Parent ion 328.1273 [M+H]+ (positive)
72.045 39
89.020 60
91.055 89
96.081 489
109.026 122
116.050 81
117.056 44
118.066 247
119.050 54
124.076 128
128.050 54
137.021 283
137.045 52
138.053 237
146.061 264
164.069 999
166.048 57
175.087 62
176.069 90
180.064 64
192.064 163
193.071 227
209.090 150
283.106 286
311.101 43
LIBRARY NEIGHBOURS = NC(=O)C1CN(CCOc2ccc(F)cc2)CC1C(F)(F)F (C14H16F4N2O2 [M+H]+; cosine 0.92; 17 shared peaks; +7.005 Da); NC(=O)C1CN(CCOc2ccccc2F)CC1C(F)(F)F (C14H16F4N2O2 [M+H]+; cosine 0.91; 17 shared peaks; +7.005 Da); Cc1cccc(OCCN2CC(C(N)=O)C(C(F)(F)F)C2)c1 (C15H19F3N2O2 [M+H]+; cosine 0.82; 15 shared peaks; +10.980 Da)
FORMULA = C15H16F3N3O2
FRAGMENTS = 283.106 C14H14F3N2O+; 164.069 C7H9F3N+; 137.021 C5H4F3O+
SMILES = N#Cc1cccc(OCCN2CC(C(N)=O)C(C(F)(F)F)C2)c1
NAME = (3S,4S)-1-[2-(3-cyanophenoxy)ethyl]-4-(trifluoromethyl)pyrrolidine-3-carboxamide
INSTRUMENT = Bruker timsTOF Pro 2
COLLISION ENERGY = 40 eV
CCS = 176.8
